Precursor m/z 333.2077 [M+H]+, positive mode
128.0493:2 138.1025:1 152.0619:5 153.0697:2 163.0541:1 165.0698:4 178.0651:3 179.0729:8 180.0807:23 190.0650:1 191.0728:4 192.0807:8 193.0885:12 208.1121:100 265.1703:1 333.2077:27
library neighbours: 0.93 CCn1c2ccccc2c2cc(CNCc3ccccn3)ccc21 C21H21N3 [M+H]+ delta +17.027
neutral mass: 332.2001
formula: C21H24N4
fragments: 208.1121 C15H14N+; 193.0885 C14H11N+; 192.0807 C14H10N+; 180.0807 C13H10N+; 179.0729 C13H9N+
smiles: CCn1c2ccccc2c2cc(CNCCCn3ccnc3)ccc21
instrument: Orbitrap ID-X, MSn scans merged into one pseudo-MS2
collision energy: stepped or merged NCE 20/30/40/60
